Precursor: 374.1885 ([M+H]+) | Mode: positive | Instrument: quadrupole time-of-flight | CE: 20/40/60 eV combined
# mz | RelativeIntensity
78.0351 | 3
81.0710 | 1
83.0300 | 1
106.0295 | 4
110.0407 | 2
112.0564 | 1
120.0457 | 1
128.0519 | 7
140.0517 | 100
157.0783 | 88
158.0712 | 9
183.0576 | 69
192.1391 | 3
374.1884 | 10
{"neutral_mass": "373.1802", "formula": "C20H24FN3O3", "rdbe": "10", "groups": "methoxy, urea, benzene ring, pyridine, aryl fluoride", "smiles": "COc1ccnc(CNC(=O)NC2CC(Oc3ccccc3)C2(C)C)c1F", "name": "3-[(1S,3R)-2,2-dimethyl-3-phenoxycyclobutyl]-1-[(3-fluoro-4-methoxypyridin-2-yl)methyl]urea"}
